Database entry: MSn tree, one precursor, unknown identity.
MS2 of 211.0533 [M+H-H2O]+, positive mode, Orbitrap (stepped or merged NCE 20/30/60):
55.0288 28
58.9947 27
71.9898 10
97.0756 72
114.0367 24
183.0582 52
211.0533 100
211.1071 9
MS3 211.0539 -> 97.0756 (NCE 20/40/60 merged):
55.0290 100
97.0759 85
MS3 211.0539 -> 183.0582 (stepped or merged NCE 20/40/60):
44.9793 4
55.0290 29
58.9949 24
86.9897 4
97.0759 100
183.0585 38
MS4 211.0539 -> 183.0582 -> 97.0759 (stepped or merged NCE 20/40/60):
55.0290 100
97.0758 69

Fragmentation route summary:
C9H11N2O2S+ -(C4H2O2S)-> C5H9N2+
C9H11N2O2S+ -(CO)-> C8H11N2OS+ -(C3H2OS)-> C5H9N2+
FORMULA: C9H12N2O3S
SMILES: O=C(O)CC1SC(N2CCCC2)=NC1=O
